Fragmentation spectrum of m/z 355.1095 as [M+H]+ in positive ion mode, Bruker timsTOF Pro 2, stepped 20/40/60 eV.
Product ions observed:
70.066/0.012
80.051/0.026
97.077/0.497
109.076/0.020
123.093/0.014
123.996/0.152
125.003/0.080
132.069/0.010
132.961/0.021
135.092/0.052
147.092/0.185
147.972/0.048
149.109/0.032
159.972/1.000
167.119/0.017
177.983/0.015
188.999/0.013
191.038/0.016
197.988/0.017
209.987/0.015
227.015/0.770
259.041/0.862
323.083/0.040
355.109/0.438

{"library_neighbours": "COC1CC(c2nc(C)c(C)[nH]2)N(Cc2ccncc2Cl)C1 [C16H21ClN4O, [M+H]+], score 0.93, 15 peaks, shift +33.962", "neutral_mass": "354.1014", "candidate_formulas": "C11H17ClF2N6O3 (+1.0 ppm), C16H20Cl2N4O (+2.3 ppm), C15H14N8OS (+3.1 ppm), C14H15F5N2O3 (+5.5 ppm), C18H23ClO3S (-9.7 ppm); 115 CHNOPSFCl formulas within 10 ppm", "formula": "C16H20Cl2N4O", "precursor_ion": "C16H21Cl2N4O+", "rdbe": "8", "smiles": "COC1CC(c2nc(C)c(C)[nH]2)N(Cc2ncc(Cl)cc2Cl)C1"}
